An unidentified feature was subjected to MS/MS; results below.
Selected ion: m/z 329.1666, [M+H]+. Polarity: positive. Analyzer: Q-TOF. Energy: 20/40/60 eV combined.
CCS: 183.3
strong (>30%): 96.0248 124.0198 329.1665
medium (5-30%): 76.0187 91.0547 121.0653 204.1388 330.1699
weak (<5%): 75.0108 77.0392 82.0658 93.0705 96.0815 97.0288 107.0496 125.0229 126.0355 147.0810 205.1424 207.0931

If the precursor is [M+H]+, then M = 329.1666 - 1.0073 = 328.1593 Da.
Accurate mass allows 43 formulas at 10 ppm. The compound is C19H21FN2O2 (+1.9 ppm, 10 rings plus double bonds).
Working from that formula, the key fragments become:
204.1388 C13H18NO+, loss of C6H4FNO
126.0355 C6H5FNO+, loss of C13H17NO
124.0198 C6H3FNO+, loss of C13H19NO
121.0653 C8H9O+, loss of C11H13FN2O
96.0248 C5H3FN+, loss of C14H19NO2
91.0547 C7H7+, loss of C12H15FN2O2; benzyl/tropylium
76.0187 C5H2N+, loss of C14H20FNO2
Fragment-to-structure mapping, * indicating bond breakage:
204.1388 *N1CCC(Cc2ccccc2OC)CC1
126.0355 *C(=O)c1cncc(F)c1
124.0198 *C(=O)c1cncc(F)c1
121.0653 *Cc1ccccc1OC
On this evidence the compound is 3-fluoro-5-{4-[(2-methoxyphenyl)methyl]piperidine-1-carbonyl}pyridine (C19H21FN2O2), SMILES COc1ccccc1CC1CCN(C(=O)c2cncc(F)c2)CC1.
